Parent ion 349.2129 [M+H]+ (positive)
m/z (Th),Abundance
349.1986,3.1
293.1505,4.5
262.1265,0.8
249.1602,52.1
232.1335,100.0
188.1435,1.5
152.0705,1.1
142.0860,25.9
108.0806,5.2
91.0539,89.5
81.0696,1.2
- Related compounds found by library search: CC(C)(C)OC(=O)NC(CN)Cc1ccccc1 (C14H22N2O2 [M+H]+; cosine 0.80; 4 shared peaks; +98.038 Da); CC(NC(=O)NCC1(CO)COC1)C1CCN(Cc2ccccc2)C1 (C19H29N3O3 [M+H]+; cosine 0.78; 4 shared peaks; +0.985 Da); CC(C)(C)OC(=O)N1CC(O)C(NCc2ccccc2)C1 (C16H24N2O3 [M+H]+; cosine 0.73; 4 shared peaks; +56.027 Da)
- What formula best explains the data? C19H28N2O4
- Substructures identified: carbamate, benzene ring
- Propose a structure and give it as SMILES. CC(C)(C)OC(=O)NC1CCCC(NC(=O)OCc2ccccc2)C1
- Compound: Benzyl tert-Butyl ((1S,3S)-cyclohexane-1,3-diyl)dicarbamate
- MS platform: Orbitrap ID-X
- Which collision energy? 20% (normalized)
